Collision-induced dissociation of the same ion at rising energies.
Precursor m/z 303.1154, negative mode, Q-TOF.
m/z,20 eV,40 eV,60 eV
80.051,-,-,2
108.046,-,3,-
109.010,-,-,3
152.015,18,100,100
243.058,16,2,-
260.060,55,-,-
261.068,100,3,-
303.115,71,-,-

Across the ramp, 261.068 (C13H10FN2O3-) is the base peak at the low end and 152.015 (C7H3FNO2-) at the high end.
What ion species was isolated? [M-H]-
Formula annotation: C16H17FN2O3
So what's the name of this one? N-[4-fluoro-2-(propan-2-yloxy)phenyl]-1-methyl-2-oxo-1,2-dihydropyridine-4-carboxamide
Which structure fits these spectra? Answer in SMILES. CC(C)Oc1cc(F)ccc1NC(=O)c1ccn(C)c(=O)c1
